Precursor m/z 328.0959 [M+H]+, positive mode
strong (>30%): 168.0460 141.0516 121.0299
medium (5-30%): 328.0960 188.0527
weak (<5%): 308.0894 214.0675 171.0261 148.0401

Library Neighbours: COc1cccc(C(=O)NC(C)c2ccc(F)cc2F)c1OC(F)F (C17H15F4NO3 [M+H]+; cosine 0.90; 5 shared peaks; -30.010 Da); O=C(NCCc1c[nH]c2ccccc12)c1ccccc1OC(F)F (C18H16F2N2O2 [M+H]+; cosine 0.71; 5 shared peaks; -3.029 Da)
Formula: C16H13F4NO2
Fragments: 188.0527 C8H8F2NO2+, 168.0460 C8H7FNO2+, 121.0299 C7H5O2+
Smiles: CC(NC(=O)c1ccccc1OC(F)F)c1ccc(F)cc1F
Instrument: Bruker timsTOF Pro 2
Collision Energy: 20 eV
Ccs: 167.4
